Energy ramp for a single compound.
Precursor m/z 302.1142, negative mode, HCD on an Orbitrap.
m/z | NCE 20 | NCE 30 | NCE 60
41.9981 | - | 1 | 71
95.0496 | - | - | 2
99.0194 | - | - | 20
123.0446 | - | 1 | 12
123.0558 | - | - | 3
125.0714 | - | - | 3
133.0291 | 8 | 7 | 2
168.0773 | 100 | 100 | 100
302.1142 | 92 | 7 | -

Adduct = [M-H]-
Fragments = 168.0773 C7H10N3O2-, 123.0446 C7H7O2-, 99.0194 C3H3N2O2-, 41.9981 CNO-
Formula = C15H17N3O4
Smiles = O=C1NC(=O)C2(CCCN(C(=O)Cc3ccc(O)cc3)C2)N1
